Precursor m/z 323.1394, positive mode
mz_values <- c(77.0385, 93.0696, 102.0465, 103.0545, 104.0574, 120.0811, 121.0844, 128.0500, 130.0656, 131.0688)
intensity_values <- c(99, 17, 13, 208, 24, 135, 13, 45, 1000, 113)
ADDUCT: [M+H]+
FORMULA: C19H18N2O3
SMILES: O=C(Cc1c[nH]c2ccccc12)NC(Cc1ccccc1)C(=O)O
NAME: indole-3-acetyl-phenylalanine
INSTRUMENT: Bruker timsTOF Pro 2
COLLISION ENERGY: 60 eV
CCS: 171.3
